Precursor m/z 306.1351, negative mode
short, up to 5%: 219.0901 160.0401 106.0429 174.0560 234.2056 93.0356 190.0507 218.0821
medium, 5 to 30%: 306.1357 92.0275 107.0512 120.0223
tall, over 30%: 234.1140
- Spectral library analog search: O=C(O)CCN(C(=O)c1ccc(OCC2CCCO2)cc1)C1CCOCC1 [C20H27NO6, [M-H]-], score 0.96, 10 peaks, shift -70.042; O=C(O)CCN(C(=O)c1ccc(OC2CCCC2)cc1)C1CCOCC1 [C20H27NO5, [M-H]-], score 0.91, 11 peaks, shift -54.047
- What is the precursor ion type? [M-H]-
- Best-fit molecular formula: C16H21NO5
- Best-matching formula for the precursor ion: C16H20NO5-
- In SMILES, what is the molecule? COc1ccc(C(=O)N(CCC(=O)O)C2CCOCC2)cc1
- Instrument: Bruker timsTOF Pro 2
- CE: stepped 20/40/60 eV
- CCS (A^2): 180.2
